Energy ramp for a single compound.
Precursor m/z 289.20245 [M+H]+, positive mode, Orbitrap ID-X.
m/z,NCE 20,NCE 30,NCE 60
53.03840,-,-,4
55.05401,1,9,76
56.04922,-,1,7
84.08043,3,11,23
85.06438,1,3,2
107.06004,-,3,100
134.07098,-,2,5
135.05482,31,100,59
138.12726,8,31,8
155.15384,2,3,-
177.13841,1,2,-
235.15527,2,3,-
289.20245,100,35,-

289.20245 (C16H25N4O+) is most intense at low collision energy but is overtaken by 107.06004 (C6H7N2+) at high collision energy.
Q: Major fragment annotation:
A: 138.12726 C9H16N+; 135.05482 C7H7N2O+; 107.06004 C6H7N2+; 84.08043 C5H10N+; 55.05401 C4H7+
Q: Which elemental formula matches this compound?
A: C16H24N4O
Q: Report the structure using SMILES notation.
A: O=C(CCc1cnccn1)NC1CCN(CC2CC2)CC1
